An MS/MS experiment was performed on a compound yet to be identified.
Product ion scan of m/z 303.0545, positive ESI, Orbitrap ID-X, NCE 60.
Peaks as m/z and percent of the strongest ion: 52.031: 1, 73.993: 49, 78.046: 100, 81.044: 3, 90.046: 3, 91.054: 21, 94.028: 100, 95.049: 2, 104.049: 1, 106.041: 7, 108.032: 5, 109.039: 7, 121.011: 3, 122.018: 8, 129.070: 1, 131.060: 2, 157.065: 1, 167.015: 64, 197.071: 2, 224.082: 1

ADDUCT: [M+H]+
FORMULA: C13H10N4O3S
GROUPS: nitro; thioether; benzene ring; furan
SMILES: O=[N+]([O-])c1ccc(CSc2n[nH]c(-c3ccco3)n2)cc1
